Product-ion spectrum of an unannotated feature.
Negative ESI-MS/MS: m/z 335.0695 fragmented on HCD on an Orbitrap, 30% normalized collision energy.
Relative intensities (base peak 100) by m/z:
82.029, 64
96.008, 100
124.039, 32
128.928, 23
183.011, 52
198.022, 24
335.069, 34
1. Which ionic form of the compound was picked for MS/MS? [M-H]-
2. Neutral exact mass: 336.0780
3. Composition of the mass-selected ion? C15H15N2O5S-
4. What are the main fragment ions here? 198.022 C8H8NO3S-; 183.011 C8H7O3S-; 124.039 C6H6NO2-; 96.008 C4H2NO2-; 82.029 C4H4NO-
5. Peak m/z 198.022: C8H8NO3S-
6. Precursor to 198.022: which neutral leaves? C7H7NO2
7. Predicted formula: C15H16N2O5S
8. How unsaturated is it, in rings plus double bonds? 9
9. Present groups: imide; ketone; sulfonamide; benzene ring
10. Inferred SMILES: CC(=O)c1cccc(S(=O)(=O)N2CC(N3C(=O)CCC3=O)C2)c1
